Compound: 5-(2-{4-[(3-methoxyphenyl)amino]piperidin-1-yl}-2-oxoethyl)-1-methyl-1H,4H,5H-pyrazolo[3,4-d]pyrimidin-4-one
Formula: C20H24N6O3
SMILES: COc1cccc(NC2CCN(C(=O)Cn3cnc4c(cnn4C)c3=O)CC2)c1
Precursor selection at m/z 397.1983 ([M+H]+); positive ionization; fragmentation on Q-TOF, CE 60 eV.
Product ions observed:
133.052 (100, C6H5N4+), 134.041 (15), 136.051 (4), 163.062 (75, C7H7N4O+)
Ion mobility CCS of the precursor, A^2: 190.2
